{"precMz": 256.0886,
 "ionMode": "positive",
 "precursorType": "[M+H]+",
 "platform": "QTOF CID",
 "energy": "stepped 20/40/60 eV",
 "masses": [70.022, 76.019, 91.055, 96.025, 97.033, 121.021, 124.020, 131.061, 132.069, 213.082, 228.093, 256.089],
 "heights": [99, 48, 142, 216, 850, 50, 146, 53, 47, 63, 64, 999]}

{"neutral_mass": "255.0808", "precursor_ion": "C14H11FN3O+", "neutral_losses": "CO (carbon monoxide) to 228.093", "formula": "C14H10FN3O", "rdbe": "11", "groups": "benzene ring, pyridine, aryl fluoride", "smiles": "Cc1ccc(-c2noc(-c3cncc(F)c3)n2)cc1", "name": "3-fluoro-5-[3-(4-methylphenyl)-1,2,4-oxadiazol-5-yl]pyridine"}
